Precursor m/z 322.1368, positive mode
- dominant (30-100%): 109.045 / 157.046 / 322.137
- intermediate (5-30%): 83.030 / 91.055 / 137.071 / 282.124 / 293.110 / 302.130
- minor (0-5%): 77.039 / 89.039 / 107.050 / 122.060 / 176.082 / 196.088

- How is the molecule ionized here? [M+H]+
- Which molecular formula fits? C16H17F2N3O2
- Which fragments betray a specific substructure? 91.055 = benzyl/tropylium
- Substructures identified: secondary amine, benzene ring, pyrimidine
- SMILES: O=c1c2c(ncn1Cc1ccccc1OC(F)F)CCNCC2
- Instrument: Bruker timsTOF Pro 2
- Collision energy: stepped 20/40/60 eV
- CCS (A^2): 169.6
